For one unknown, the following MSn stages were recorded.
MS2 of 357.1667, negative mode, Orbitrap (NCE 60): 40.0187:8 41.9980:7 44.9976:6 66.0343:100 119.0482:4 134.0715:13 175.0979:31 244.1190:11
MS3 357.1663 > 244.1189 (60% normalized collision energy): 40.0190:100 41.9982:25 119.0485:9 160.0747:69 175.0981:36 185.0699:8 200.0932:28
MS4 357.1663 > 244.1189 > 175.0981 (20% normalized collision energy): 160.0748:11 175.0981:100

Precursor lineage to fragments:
C17H21N6O3- -(C5H7NO2)-> C12H14N5O- -(C3H3NO)-> C9H11N4-
adduct: [M+HCOO]-
formula: C16H20N6O
smiles: Cc1nn(C)c(C)c1-c1cc(C(=O)NCCn2cccc2)[nH]n1
